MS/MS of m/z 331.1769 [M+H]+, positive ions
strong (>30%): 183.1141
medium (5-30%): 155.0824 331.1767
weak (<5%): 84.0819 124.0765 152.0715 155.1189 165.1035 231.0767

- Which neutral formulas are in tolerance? C16H30Cl2F2 (+1.1 ppm), C17H22N4O3 (+1.3 ppm), C10H19FN10O2 (+6.0 ppm), C17H25ClF2N2 (+6.6 ppm); 39 CHNOPSFCl formulas within 10 ppm
- MolecularFormula: C17H22N4O3
- Fragment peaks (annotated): 124.0765 C7H10NO+
- Proposed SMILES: COc1ccc(-c2noc(CCC(=O)N(C)C3CCNC3)n2)cc1
- Instrument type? Bruker timsTOF Pro 2
- Collision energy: 20 eV
- Collision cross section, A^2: 181.4
